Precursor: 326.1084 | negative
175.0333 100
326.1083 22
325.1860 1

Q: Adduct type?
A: [M-H]-
Q: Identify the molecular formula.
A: C16H17N5OS
Q: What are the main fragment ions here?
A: 175.0333 C9H7N2S-
Q: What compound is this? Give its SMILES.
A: O=C(NCCCn1ccnc1)Nc1cc(-c2ccccc2)ns1
Q: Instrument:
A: Bruker timsTOF Pro 2
Q: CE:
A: 20 eV
Q: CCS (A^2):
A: 194.5
